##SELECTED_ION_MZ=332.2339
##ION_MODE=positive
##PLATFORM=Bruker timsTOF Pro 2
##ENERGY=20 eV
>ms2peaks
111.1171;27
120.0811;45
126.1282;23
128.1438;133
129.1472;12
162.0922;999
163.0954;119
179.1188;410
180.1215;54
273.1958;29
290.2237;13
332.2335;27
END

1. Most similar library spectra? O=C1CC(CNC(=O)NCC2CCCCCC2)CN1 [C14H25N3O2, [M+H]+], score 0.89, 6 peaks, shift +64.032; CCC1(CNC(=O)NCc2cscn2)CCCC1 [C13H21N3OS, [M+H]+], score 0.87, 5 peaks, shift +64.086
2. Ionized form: [M+H]+
3. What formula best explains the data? C19H29N3O2
4. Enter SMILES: CC(=O)NCc1cccc(CNC(=O)NCC2CCC(C)CC2)c1
